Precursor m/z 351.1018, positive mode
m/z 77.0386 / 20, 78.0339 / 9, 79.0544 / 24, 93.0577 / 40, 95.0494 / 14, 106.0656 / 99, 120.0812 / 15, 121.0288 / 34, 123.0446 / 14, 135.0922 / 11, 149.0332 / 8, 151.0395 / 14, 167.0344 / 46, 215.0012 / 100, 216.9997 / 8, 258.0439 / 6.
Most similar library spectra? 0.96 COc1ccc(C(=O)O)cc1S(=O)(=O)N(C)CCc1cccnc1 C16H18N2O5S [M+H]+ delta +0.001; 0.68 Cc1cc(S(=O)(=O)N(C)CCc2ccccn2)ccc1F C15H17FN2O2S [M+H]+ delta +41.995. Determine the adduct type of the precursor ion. [M+H]+. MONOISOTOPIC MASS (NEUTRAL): 350.0936. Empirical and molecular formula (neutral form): C16H18N2O5S. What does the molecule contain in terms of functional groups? carboxylic acid; methoxy; sulfonamide; benzene ring; pyridine. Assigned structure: COc1ccc(C(=O)O)cc1S(=O)(=O)N(C)CCc1ccccn1. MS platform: Bruker timsTOF Pro 2. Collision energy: 40 eV. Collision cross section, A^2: 178.4.
